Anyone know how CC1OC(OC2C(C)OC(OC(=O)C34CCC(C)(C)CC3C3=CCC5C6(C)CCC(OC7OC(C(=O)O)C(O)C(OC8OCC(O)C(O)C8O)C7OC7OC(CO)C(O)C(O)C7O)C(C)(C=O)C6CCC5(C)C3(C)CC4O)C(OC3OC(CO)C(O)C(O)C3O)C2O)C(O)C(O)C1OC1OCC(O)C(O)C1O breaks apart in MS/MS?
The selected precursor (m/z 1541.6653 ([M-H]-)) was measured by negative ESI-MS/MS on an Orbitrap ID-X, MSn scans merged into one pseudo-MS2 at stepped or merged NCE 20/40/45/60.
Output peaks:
[41.0031,18 / 57.0345,19 / 68.9981,23 / 71.0135,69 / 83.0137,18 / 85.0294,79 / 89.0242,49 / 101.0241,51 / 113.0242,100]
